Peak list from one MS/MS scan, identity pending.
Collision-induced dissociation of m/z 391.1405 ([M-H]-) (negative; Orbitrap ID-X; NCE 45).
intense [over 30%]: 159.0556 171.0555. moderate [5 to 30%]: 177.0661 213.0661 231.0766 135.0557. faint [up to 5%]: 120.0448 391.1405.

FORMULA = C21H20N4O4
SMILES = CN1C(=O)COc2cc(NC(=O)CCCc3nc(=O)c4ccccc4[nH]3)ccc21
